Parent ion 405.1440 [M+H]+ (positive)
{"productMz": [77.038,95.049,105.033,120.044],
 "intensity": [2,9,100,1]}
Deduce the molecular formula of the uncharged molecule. C23H20N2O5. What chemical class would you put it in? Amino acids, peptides, and analogues. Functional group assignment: carboxylic acid; amide; phenol; benzene ring. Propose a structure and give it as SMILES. O=C(O)c1ccc(NC(=O)C(Cc2ccc(O)cc2)NC(=O)c2ccccc2)cc1. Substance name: bentiromide. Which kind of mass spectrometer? Orbitrap ID-X. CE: NCE 60%.
